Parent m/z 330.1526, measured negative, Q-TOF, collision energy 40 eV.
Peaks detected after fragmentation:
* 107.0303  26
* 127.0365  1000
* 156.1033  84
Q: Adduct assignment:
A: [M+HCOO]-
Q: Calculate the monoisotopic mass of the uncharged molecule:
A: 285.1540
Q: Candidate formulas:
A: C8H21F2N7S (-1.1 ppm), C15H21F2NO2 (+1.3 ppm), C12H22F3NO3 (-2.7 ppm), C9H24ClN5O3 (-8.3 ppm); 15 CHNOPSFCl formulas within 10 ppm
Q: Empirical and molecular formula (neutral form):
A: C15H21F2NO2
Q: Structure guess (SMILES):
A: C(C(=O)NC(CO)CC(C)(C)C)c1ccc(F)c(F)c1
